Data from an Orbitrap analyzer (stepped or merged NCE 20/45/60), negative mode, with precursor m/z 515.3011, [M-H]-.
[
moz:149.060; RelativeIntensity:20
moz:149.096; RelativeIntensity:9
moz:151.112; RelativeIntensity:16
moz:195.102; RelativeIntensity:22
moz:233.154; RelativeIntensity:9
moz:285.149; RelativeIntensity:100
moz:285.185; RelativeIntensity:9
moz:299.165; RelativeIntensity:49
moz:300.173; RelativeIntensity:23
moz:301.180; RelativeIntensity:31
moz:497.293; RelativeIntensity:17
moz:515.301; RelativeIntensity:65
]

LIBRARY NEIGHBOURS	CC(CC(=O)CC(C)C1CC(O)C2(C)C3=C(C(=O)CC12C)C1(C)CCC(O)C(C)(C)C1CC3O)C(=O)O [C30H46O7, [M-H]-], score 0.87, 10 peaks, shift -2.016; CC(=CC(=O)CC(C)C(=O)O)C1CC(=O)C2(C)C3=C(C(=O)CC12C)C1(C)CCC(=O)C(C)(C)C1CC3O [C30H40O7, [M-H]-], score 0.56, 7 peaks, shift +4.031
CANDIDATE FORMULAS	C30H44O7 (-0.6 ppm), C25H47F3O5S (-2.4 ppm), C23H50ClFN4OS2 (-2.9 ppm); 80 CHNOPSFCl formulas within 5 ppm
FORMULA	C30H44O7
NAME	Ganoderic acid A
SMILES	CC(CC(=O)CC(C)C1CC(O)C2(C)C3=C(C(=O)CC12C)C1(C)CCC(=O)C(C)(C)C1CC3O)C(=O)O
